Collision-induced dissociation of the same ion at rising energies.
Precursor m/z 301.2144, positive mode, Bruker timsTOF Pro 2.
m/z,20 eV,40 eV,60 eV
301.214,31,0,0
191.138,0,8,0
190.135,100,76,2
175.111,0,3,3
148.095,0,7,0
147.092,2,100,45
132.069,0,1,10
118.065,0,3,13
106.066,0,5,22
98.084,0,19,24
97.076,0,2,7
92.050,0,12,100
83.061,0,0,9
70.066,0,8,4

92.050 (C6H6N+) becomes the base peak at high energy, while 190.135 (C11H16N3+) holds that role at low energy.
Name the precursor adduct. [M+H]+. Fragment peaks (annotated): 190.135 C11H16N3+, 147.092 C9H11N2+, 118.065 C8H8N+, 106.066 C7H8N+, 98.084 C5H10N2+, 92.050 C6H6N+. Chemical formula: C16H24N6. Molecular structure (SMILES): CCn1c(C)nnc1CN1CCN(Cc2ccncc2)CC1. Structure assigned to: 1-[(4-ethyl-5-methyl-4H-1,2,4-triazol-3-yl)methyl]-4-[(pyridin-4-yl)methyl]piperazine.
